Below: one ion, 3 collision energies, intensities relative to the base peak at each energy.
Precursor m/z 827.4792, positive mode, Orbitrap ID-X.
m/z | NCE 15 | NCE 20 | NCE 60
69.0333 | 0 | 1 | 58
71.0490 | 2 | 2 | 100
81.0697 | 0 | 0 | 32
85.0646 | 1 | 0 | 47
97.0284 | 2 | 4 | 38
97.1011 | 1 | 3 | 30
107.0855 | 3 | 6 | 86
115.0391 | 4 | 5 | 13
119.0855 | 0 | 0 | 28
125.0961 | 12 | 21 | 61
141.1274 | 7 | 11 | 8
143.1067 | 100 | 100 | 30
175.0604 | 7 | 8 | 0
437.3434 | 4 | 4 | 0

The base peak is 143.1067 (C8H15O2+) when the collision energy is low and 71.0490 (C4H7O+) when it is high.
{"adduct": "[M+H]+", "fragments": "143.1067 C8H15O2+, 141.1274 C9H17O+, 125.0961 C8H13O+, 119.0855 C9H11+, 115.0391 C5H7O3+, 107.0855 C8H11+, 97.1011 C7H13+, 97.0284 C5H5O2+", "formula": "C43H70O15", "smiles": "CC(=O)OC1C(O)COC(OC2CCC34CC35CCC3(C)C(C6(C)CCC(C(C)(C)O)O6)C(O)CC3(C)C5CC(OC3OC(CO)C(O)C(O)C3O)C4C2(C)C)C1O", "name": "Isoastragaloside II"}
